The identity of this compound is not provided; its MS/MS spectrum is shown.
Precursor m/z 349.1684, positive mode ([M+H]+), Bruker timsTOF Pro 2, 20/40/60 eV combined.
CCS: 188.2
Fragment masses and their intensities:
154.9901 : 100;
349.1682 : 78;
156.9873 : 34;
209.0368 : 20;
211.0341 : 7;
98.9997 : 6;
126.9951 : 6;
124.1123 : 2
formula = C19H25ClN2O2
smiles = O=C(NCC1CCN(C2CC2)C1)c1ccc(OC2CCC2)cc1Cl
